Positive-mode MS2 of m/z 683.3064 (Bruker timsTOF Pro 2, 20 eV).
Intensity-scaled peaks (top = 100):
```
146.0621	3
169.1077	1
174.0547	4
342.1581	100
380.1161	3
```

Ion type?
[2M+H]+
neutral_monoisotopic_mass:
341.1488
Formula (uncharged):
C17H19N5O3
Formula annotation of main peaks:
174.0547 C10H8NO2+
SMILES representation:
COC1CN(C(=O)CN2Cc3ccccc3C2=O)CC1c1c[nH]nn1
